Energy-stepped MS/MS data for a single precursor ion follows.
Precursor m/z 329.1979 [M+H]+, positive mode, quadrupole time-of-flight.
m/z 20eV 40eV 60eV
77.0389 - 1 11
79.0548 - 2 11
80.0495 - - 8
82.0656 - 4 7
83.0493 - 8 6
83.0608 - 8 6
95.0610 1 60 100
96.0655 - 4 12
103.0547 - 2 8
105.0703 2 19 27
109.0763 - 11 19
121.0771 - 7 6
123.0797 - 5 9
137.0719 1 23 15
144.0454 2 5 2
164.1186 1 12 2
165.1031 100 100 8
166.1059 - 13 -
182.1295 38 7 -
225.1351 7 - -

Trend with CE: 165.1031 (C9H13N2O+) dominant early, 95.0610 (C5H7N2+) dominant late.
Q: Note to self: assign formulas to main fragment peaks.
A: 182.1295 C9H16N3O+, 165.1031 C9H13N2O+, 164.1186 C9H14N3+, 137.0719 C7H9N2O+, 109.0763 C6H9N2+, 105.0703 C8H9+, 95.0610 C5H7N2+, 79.0548 C6H7+
Q: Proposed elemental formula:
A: C18H24N4O2
Q: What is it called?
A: 3-[(2R,3S)-2-(1-methyl-1H-pyrazol-4-yl)oxan-3-yl]-1-(1-phenylethyl)urea
Q: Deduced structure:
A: CC(NC(=O)NC1CCCOC1c1cnn(C)c1)c1ccccc1
